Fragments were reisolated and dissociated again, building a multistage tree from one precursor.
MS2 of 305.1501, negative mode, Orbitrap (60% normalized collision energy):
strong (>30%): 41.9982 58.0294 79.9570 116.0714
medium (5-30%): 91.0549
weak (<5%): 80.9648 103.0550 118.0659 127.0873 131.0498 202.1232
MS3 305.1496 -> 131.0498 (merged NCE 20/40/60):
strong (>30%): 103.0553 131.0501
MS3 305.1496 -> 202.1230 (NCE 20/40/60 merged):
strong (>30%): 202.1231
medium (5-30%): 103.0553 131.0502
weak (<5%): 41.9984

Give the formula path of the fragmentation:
C16H21N2O4- -(C7H14N2O3)-> C9H7O-
C16H21N2O4- -(C3H5NO3)-> C13H16NO-
adduct: [M-H]-
formula: C16H22N2O4
smiles: C(C)(=O)NC(Cc1ccccc1)C(=O)NC(C(=O)O)C(C)C
name: acetyl-phenylalanylvaline
